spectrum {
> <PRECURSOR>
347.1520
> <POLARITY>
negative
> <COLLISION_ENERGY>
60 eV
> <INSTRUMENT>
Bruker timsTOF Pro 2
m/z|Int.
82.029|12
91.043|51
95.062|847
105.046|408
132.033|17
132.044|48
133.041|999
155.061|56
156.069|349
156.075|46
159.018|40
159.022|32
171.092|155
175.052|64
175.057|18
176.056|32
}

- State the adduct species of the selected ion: [M-H]-
- Molecular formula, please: C20H20N4O2
- Best-matching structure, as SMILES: CC(=O)Nc1ccc(NC(=O)c2ccc(-n3nc(C)cc3C)cc2)cc1
